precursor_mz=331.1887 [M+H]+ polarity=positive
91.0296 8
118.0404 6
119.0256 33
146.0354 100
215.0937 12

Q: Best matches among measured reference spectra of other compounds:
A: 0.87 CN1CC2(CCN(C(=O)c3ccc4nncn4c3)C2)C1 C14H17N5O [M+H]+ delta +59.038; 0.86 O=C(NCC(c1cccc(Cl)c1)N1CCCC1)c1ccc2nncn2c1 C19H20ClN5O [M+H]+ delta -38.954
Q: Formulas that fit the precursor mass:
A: C16H22N6O2 (+3.0 ppm), C8H27ClN10S (-4.6 ppm), C11H22F4N6O (+7.0 ppm), C24H23F (+9.2 ppm), C17H31O2PS (+9.6 ppm); 36 CHNOPSFCl formulas within 10 ppm
Q: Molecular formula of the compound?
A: C16H22N6O2
Q: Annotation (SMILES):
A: C1CC(NC(=O)c2ccc3nncn3c2)CCN1CC(=O)N(C)C
Q: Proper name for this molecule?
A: N-{1-[(dimethylcarbamoyl)methyl]piperidin-4-yl}-[1,2,4]triazolo[4,3-a]pyridine-6-carboxamide
Q: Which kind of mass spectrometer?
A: Bruker timsTOF Pro 2
Q: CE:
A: 60 eV
Q: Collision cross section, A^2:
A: 189.6
